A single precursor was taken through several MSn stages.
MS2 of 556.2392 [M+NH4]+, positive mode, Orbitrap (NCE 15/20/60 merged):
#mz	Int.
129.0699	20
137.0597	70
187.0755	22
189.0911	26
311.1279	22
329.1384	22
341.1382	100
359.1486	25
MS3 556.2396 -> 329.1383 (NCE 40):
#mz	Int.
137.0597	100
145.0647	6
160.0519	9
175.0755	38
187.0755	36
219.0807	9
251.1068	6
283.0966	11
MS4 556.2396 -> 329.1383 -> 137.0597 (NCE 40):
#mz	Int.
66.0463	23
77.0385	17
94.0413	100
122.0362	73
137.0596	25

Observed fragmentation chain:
C26H38NO12+ -(C7H17NO7)-> C19H21O5+ -(C11H12O3)-> C8H9O2+
Neutral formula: C26H34O12
Structure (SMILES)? COc1cc(C(O)C2COC(c3ccc(OC4OC(CO)C(O)C(O)C4O)c(OC)c3)C2CO)ccc1O
Which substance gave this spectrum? challenge-125
Which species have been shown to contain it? Saussurea laniceps
